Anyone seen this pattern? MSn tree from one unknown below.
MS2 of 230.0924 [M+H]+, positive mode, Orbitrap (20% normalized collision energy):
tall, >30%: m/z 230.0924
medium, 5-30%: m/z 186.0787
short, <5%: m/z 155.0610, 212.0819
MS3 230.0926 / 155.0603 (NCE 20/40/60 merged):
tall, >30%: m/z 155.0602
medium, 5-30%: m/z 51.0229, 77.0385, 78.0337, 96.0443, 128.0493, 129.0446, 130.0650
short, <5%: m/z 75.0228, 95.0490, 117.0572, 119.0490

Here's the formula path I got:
C12H12N3O2+, minus C2H5NO2 gives C10H7N2+
1. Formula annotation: C12H11N3O2
2. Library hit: (E)-4-Methoxy(2,2'-bipyridine)-6-carboxaldehyde oxime
3. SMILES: COc1cc(C=NO)nc(-c2ccccn2)c1
4. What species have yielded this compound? Actinoalloteichus cyanogriseus
